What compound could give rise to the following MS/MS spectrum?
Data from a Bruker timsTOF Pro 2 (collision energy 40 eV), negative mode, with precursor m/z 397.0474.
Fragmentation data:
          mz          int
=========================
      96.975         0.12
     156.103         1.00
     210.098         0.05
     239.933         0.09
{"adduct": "[M-H]-", "fragments": "239.933 C9H3ClNOS2-, 156.103 C8H14NO2-", "formula": "C17H19ClN2O3S2", "rdbe": "9", "groups": "carboxylic acid; amide; piperidine; thiophene; thiazole; aryl chloride", "smiles": "O=C(O)CCC1CCCN(C(=O)Cc2csc(-c3ccc(Cl)s3)n2)C1"}
